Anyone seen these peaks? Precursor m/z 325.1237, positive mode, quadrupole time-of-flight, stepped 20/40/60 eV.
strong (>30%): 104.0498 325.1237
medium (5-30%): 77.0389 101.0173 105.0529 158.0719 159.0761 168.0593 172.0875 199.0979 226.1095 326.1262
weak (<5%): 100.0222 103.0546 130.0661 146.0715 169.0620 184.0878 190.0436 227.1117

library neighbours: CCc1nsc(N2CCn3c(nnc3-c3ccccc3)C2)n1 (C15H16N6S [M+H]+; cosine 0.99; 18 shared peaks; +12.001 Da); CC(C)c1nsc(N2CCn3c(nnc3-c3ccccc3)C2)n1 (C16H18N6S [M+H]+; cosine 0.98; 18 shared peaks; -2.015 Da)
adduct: [M+H]+
candidate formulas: C16H16N6S (+2.2 ppm), C10H18F2N6O2S (-4.9 ppm), C12H21F5O2S (-5.6 ppm); 60 CHNOPSFCl formulas within 10 ppm
formula: C16H16N6S
diagnostic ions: 77.0389 = phenyl
groups: benzene ring
smiles: c1ccc(-c2nnc3n2CCN(c2nc(C4CC4)ns2)C3)cc1
